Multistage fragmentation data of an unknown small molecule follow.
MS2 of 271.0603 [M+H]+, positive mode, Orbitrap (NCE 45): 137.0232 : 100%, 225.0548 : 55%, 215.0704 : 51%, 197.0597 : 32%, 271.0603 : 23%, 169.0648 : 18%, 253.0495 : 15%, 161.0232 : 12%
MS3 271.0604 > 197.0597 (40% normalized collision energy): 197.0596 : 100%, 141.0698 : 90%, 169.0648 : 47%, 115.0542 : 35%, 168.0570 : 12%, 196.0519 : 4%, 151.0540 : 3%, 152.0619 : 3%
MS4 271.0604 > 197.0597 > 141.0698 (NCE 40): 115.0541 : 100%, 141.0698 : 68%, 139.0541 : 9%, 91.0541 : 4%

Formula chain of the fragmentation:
C15H11O5+ -(C2H2O3)-> C13H9O2+ -(C2O2)-> C11H9+
1. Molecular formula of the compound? C15H10O5
2. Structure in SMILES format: O=C1C(=Cc2ccc(O)c(O)c2)Oc2cc(O)ccc21
3. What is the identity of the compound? Sulfuretin
